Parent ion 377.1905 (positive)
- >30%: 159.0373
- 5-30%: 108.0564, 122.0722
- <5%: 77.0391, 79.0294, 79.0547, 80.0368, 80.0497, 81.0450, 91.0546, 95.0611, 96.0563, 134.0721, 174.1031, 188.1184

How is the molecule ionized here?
[M+H]+
Possible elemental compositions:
C17H29FN2O4S (0.0 ppm), C18H22F2N6O (+2.4 ppm), C11H28N4O10 (+7.1 ppm); 75 CHNOPSFCl formulas within 10 ppm
Deduce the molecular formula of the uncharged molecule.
C18H22F2N6O
Main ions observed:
159.0373 C6H5F2N2O+; 81.0450 C4H5N2+; 79.0547 C6H7+
Which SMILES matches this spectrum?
Cn1nc(C(=O)N2CCC3(CCCN(c4ncccn4)C3)C2)cc1C(F)F
MS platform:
Bruker timsTOF Pro 2
CE:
60 eV
CCS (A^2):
185.7
